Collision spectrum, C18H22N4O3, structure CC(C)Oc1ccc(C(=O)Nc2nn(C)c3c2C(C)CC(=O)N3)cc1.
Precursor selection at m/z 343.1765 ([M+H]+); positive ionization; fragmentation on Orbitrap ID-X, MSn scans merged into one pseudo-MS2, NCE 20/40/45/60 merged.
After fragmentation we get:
65.0384:776[C5H5+] 93.0334:49[C6H5O+] 111.0439:143 121.0283:999[C7H5O2+] 121.0391:168[C6H5N2O+] 163.0753:169[C10H11O2+] 343.1764:576[C18H23N4O3+]
